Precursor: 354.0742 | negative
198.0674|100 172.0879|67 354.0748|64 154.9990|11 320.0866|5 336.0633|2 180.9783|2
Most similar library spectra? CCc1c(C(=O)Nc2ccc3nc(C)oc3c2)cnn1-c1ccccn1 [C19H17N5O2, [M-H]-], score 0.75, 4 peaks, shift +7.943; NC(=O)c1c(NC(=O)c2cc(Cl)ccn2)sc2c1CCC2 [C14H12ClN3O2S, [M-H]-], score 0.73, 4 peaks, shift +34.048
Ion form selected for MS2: [M-H]-
Candidate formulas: C18H17N3OS2 (+0.5 ppm), C13H9F4N7O (+2.8 ppm), C13H23FNO3PS2 (-7.4 ppm), C14H23ClFNO2S2 (-7.9 ppm); 111 CHNOPSFCl formulas within 10 ppm
Formula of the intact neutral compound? C18H17N3OS2
Major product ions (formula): 320.0866 C18H14N3OS-, 198.0674 C11H8N3O-, 172.0879 C10H10N3-, 154.9990 C7H7S2-
Structural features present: amide, thioether, benzene ring, thiophene, imidazole
Structure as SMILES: Cc1c[nH]c(-c2ccccc2NC(=O)C2SCCc3sccc32)n1
Which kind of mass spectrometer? Bruker timsTOF Pro 2
CE: 20 eV
Collision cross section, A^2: 183.6
